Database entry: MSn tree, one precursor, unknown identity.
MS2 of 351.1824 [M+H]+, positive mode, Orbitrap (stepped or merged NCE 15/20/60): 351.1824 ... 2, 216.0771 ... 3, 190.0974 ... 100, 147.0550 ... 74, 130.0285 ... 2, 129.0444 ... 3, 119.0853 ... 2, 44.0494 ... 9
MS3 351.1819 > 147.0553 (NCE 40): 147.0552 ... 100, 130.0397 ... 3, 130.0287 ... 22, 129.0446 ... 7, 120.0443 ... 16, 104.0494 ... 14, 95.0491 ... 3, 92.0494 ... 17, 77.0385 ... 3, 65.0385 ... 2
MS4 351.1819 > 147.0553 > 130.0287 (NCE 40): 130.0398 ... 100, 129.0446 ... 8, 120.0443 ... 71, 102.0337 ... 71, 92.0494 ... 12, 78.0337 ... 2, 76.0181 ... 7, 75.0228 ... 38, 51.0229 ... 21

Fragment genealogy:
C20H23N4O2+ -(C12H16N2O)-> C8H7N2O+ -(H3N)-> C8H4NO+
Formula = C20H22N4O2
Smiles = Cc1cccc(CCNC(=O)N(C)Cc2nc3ccccc3c(=O)[nH]2)c1
